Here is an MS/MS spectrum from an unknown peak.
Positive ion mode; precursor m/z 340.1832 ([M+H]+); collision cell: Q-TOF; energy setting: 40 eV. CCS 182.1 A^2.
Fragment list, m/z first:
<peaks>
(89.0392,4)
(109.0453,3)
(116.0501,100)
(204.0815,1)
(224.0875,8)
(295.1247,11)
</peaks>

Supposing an [M+H]+ ion, M works out to 340.1832 - 1.0073 = 339.1759 Da.
Filtering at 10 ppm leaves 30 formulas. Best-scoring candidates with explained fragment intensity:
C12H21N9O3 -2.4 ppm, 97%
C20H22FN3O +3.6 ppm, 100%
C13H19F2N9 +8.2 ppm, 100%
C15H25N5O2S +8.9 ppm, 97%
In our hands C20H22FN3O and C13H19F2N9 covered the product ions equally; we went with C20H22FN3O (+3.6 ppm, RDBE 11).
Given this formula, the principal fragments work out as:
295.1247 C18H16FN2O+, loss of dimethylamine or ethylamine (C2H7N)
224.0875 C15H11FN+, loss of C5H12N2O
109.0453 C7H6F+, loss of C13H17N3O; fluorobenzyl
ID: CN(C)CCN(Cc1cccc(C#N)c1)C(=O)Cc1ccc(F)cc1  FORMULA: C20H22FN3O
